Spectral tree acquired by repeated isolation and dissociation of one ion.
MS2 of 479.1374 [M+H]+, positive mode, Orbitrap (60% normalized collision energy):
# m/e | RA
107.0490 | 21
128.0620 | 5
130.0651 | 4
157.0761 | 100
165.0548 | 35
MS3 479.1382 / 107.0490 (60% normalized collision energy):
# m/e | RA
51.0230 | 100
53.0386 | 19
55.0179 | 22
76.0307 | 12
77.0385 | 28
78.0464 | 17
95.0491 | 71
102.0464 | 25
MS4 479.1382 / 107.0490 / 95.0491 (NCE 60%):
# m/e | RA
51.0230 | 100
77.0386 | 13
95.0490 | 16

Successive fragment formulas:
C24H23N4O5S+, minus C17H16N4O4S gives C7H7O+, minus C gives C6H7O+
Top-ranked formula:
C24H22N4O5S
What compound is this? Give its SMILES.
O=C(O)COc1cccc(CN(Cc2ccc(-n3cccn3)cc2)S(=O)(=O)c2cccnc2)c1
Compound:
Taprenepag
